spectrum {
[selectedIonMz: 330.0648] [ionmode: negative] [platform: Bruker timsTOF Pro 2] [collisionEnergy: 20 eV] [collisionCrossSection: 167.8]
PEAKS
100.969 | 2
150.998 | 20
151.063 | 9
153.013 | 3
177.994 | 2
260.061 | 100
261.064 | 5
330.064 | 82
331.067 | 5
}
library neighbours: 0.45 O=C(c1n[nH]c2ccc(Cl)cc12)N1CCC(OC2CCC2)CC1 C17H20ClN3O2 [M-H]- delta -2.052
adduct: [M-H]-
neutral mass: 331.0715
candidate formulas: C14H16ClF2N3S (-0.2 ppm), C12H12F3N5OS (+1.8 ppm), C15H11F2N5S (+5.3 ppm), C14H10F5N3O (-7.0 ppm); 74 CHNOPSFCl formulas within 10 ppm
formula: C12H12F3N5OS
fragments: 260.061 C11H10N5OS-; 151.063 C6H7N4O-; 150.998 C6H3N2OS-
smiles: O=C(NCCCc1nc[nH]n1)c1cccnc1SC(F)(F)F
